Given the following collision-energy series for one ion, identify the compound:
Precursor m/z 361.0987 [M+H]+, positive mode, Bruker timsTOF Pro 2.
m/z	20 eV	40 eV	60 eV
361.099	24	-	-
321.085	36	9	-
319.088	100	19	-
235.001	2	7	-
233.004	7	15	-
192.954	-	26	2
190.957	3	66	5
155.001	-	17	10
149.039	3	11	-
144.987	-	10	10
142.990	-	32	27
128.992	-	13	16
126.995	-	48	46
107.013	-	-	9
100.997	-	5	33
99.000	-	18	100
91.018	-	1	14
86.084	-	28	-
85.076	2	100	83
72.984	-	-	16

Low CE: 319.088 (C13H20ClN2O3S+) most intense. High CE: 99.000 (C5H4Cl+) most intense.
fragments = 319.088 C13H20ClN2O3S+, 190.957 C6H4ClO3S+, 126.995 C6H4ClO+, 99.000 C5H4Cl+, 91.018 C6H3O+, 86.084 C4H10N2+, 85.076 C4H9N2+
formula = C15H21ClN2O4S
smiles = CCCOc1cc(S(=O)(=O)N2CCN(C(C)=O)CC2)ccc1Cl
